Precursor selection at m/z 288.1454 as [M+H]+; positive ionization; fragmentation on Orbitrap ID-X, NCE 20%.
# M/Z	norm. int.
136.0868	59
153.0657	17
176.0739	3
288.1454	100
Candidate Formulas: C10H22FNO7 (+0.3 ppm), C14H17N5O2 (-0.4 ppm), C11H21ClF3N3 (+1.8 ppm), C9H18ClN9 (+2.6 ppm), C9H17F4N5O (+4.2 ppm); 10 CHNOPSFCl formulas within 5 ppm
Formula: C14H17N5O2
Fragments: 153.0657 C7H9N2O2+; 136.0868 C7H10N3+
Smiles: CCn1cc(CNc2ncnc3c2CCC3)c(=O)[nH]c1=O
